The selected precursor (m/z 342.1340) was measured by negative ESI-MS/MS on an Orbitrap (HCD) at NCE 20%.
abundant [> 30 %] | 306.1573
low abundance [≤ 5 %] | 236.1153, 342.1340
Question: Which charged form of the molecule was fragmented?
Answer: [M+Cl]-
Question: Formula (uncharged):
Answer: C14H21N5O3
Question: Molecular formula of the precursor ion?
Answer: C14H21ClN5O3-
Question: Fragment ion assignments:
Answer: 306.1573 C14H20N5O3-
Question: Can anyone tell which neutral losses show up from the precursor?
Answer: ClH (hydrogen chloride) to 306.1573
Question: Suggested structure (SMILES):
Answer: CCCC(=O)NCC(=O)Nc1cnc(N2CCOCC2)nc1
